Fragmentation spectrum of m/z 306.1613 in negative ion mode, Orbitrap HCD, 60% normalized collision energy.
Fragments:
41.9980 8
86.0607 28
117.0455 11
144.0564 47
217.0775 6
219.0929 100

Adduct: [M-H]-
Which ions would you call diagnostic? 41.9980 = cyanate
Which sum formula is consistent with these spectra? C19H21N3O
Functional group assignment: amide, benzene ring, imidazole
Putative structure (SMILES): CC(C)C(=O)NC(Cc1ccccc1)c1nc2ccccc2[nH]1
